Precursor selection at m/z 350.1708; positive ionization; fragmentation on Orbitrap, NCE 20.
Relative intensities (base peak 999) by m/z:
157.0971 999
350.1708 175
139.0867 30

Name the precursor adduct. [M+H]+
Candidate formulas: C17H23N3O5 (-0.7 ppm), C13H19F4N7 (-0.8 ppm), C14H24FN3O6 (-4.0 ppm), C8H22F3N9OS (+4.3 ppm); 26 CHNOPSFCl formulas within 5 ppm
Determine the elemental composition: C17H23N3O5
Ion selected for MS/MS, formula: C17H24N3O5+
Proposed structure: COC(=O)c1ccccc1N(C)C(=O)CN1CCCC(O)(C(N)=O)C1
